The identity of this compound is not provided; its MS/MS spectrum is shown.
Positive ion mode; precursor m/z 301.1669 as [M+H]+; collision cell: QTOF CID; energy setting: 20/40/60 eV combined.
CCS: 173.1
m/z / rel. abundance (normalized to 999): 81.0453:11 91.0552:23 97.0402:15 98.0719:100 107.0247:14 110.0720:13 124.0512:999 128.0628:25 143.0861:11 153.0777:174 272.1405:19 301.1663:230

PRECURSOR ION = C16H21N4O2+
FRAGMENTS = 153.0777 C6H9N4O+, 124.0512 C5H6N3O+, 98.0719 C4H8N3+
DIAGNOSTIC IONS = 91.0552 = benzyl/tropylium
FORMULA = C16H20N4O2
SMILES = O=C(NCC1CCOC1c1ccccc1)c1cnn(C)c1N
